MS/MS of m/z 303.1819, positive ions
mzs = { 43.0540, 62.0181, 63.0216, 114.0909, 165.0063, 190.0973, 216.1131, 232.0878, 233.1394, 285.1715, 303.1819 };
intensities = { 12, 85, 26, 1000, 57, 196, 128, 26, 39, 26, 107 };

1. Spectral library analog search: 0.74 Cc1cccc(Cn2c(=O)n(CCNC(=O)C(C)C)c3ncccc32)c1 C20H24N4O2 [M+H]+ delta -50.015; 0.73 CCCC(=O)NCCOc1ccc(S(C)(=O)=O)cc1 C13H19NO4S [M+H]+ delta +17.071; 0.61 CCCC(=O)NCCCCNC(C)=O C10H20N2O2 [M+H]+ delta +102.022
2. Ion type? [M+H]+
3. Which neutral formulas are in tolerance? C9H22N10S (-1.1 ppm), C16H22N4O2 (+1.2 ppm), C13H23FN4O3 (-2.6 ppm), C16H30OS2 (+2.7 ppm), C11H23ClN8 (+4.0 ppm); 10 CHNOPSFCl formulas within 5 ppm
4. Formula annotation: C16H22N4O2
5. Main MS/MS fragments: 233.1394 C12H17N4O+; 216.1131 C12H14N3O+; 190.0973 C10H12N3O+; 114.0909 C6H12NO+
6. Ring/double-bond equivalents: 8
7. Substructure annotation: amide, benzene ring
8. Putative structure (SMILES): CCn1c(=O)c(NCCNC(=O)C(C)C)nc2ccccc21
9. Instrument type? Orbitrap ID-X
10. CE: NCE 30%
